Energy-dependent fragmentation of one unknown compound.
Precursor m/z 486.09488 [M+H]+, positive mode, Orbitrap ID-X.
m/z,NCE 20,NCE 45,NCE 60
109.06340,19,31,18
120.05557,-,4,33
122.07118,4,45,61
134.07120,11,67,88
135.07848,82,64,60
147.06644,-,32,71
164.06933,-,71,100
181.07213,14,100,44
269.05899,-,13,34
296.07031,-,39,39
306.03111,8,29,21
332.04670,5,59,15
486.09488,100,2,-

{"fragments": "332.04670 C15H12Cl2N5+; 306.03111 C13H10Cl2N5+; 269.05899 C14H10ClN4+; 181.07213 C7H9N4O2+; 147.06644 C7H7N4+; 135.07848 C7H9N3+; 134.07120 C7H8N3+; 122.07118 C6H8N3+", "formula": "C20H17Cl2N9O2", "class": "Organoheterocyclic compounds > Diazines > Pyrimidines and pyrimidine derivatives", "smiles": "Nc1nc(NCCNc2ncc(-n3ccnc3)c(-c3ccc(Cl)cc3Cl)n2)ccc1[N+](=O)[O-]"}
